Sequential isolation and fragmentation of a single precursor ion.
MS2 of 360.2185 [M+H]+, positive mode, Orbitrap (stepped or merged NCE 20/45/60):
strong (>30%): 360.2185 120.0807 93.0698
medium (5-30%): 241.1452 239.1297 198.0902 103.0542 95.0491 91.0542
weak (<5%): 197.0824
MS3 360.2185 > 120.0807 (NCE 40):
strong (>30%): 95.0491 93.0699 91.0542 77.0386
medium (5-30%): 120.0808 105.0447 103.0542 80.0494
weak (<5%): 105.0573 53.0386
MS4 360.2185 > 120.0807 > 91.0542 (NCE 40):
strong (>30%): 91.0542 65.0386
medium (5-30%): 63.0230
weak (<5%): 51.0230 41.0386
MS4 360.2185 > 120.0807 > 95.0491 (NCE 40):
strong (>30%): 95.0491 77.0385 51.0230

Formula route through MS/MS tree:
C22H26N5+ -(C14H16N4)-> C8H10N+ -(CH3N)-> C7H7+
{"formula": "C22H25N5", "class": "Quinolines and derivatives / Imidazoquinolines", "smiles": "CCCCc1nc2c(N)nc3ccccc3c2n1Cc1ccc(CN)cc1", "name": "TLR7/8 agonist 1"}
